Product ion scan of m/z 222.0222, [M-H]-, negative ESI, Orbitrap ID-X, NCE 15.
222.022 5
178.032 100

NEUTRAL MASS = 223.0303
CANDIDATE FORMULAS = C7H7F2NO5 (+1.1 ppm), C5H9F4NO2S (+2.1 ppm), C10H9NO3S (-3.8 ppm); 6 CHNOPSFCl formulas within 5 ppm
FORMULA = C10H9NO3S
GROUPS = carboxylic acid, benzene ring
SMILES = CC(C(=O)O)n1sc2ccccc2c1=O
